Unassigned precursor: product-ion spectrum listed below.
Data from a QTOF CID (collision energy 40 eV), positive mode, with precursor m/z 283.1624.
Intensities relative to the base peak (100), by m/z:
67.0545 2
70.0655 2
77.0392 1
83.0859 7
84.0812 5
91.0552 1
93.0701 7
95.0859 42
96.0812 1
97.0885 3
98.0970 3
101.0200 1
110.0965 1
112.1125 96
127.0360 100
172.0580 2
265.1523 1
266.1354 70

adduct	[M+H]+
neutral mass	282.1544
precursor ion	C15H21F2N2O+
fragments	266.1354 C15H18F2NO+, 127.0360 C7H5F2+, 112.1125 C7H14N+
neutral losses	H3N (ammonia) to 266.1354
diagnostic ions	84.0812 = tetrahydropyridinium (piperidine type)
formula	C15H20F2N2O
rdbe	6
groups	amide; primary amine; benzene ring; piperidine; aryl fluoride
smiles	CC1CCCN(C(=O)Cc2ccc(F)c(F)c2)C1CN
name	1-[2-(aminomethyl)-3-methylpiperidin-1-yl]-2-(3,4-difluorophenyl)ethan-1-one
